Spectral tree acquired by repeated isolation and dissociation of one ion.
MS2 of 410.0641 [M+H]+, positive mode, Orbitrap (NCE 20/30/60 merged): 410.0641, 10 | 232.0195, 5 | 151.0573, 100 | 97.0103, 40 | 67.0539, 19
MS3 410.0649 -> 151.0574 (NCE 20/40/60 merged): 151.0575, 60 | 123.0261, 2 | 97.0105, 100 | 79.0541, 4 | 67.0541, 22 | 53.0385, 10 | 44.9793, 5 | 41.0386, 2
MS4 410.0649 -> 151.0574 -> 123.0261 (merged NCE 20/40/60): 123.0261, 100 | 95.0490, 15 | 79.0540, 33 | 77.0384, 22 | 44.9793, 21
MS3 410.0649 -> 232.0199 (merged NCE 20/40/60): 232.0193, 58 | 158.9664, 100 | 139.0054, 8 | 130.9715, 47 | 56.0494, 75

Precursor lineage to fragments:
C19H21ClNO3S2+ -(C10H10ClNO3S)-> C9H11S+ -(C2H4)-> C7H7S+
C19H21ClNO3S2+ -(C10H10OS)-> C9H11ClNO2S+
Question: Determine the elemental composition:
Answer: C19H20ClNO3S2
Question: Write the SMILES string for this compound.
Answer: c1cc(Cl)ccc1S(=O)(=O)C1CN(C(=O)C2(c3cccs3)CCCC2)C1
